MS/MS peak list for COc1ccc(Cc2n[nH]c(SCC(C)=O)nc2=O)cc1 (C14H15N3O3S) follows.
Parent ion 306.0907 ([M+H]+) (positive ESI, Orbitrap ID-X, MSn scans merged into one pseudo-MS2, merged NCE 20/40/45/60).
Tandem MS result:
# m/z|Int.|annotation
43.029|9|
51.023|6|
52.031|5|
65.038|5|C5H5+
77.038|9|C6H5+
78.046|41|C6H6+
84.055|5|C3H6N3+
88.009|4|
91.054|16|C7H7+
95.013|8|
95.049|8|C6H7O+
121.065|88|C8H9O+
128.028|7|C4H6N3S+
146.060|6|
148.075|6|
156.022|23|C5H6N3OS+
184.063|7|
238.061|11|
264.080|4|C12H14N3O2S+
306.090|100|C14H16N3O3S+
